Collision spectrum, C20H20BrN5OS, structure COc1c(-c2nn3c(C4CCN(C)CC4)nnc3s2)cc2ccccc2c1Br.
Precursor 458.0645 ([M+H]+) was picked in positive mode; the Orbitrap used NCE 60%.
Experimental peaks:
s (>30%): 96.0803
m (5-30%): 82.0647; 94.0647; 97.0882; 110.0960; 123.0912; 125.1069; 372.9756
